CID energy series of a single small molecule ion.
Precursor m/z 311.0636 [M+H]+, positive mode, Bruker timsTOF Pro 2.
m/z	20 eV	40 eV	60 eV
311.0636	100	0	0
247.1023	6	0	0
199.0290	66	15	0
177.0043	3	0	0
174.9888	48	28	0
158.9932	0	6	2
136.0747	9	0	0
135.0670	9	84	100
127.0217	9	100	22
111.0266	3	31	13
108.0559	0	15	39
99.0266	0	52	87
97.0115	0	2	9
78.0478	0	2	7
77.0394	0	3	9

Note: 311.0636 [C12H15N4O2S2+] is the top peak at low CE, replaced by 135.0670 [C6H7N4+] once the energy is high.
Peak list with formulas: 199.0290 C6H7N4O2S+; 174.9888 C6H7O2S2+; 135.0670 C6H7N4+; 111.0266 C6H7S+; 108.0559 C5H6N3+; 99.0266 C5H7S+. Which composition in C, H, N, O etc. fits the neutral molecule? C12H14N4O2S2. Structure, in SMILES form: Cc1cc(S(=O)(=O)Nc2c(C#N)c(C)nn2C)sc1C.
